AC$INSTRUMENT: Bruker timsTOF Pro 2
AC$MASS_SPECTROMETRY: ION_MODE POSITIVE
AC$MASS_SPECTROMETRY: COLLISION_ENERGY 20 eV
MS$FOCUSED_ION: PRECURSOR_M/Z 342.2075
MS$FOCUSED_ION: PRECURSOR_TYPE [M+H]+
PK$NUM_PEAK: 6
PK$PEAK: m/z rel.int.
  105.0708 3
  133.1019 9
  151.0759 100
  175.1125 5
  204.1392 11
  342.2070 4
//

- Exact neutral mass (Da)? 341.1991
- State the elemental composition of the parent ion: C21H28NO3+
- Fragmentation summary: 204.1392 C13H18NO+; 151.0759 C9H11O2+; 133.1019 C10H13+
- Give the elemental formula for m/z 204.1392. C13H18NO+
- Mass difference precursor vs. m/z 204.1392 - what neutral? C8H10O2
- What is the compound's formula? C21H27NO3
- Compute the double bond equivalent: 9
- Which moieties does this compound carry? amide, methoxy, benzene ring
- Name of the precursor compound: N-[(3,4-dimethoxyphenyl)methyl]-3-methyl-3-(4-methylphenyl)butanamide
- Proposed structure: COc1ccc(CNC(=O)CC(C)(C)c2ccc(C)cc2)cc1OC
